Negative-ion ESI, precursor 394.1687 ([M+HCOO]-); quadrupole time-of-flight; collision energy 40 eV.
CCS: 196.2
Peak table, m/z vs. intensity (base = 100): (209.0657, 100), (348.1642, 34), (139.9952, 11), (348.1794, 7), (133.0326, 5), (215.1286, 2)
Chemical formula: C19H27NO3S. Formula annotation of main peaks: 348.1642 C19H26NO3S-, 209.0657 C11H13O2S-, 139.9952 C6H4O2S-. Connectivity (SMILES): CC1(NC(=O)c2ccc(S(=O)(=O)C3CCCC3)cc2)CCCCC1.
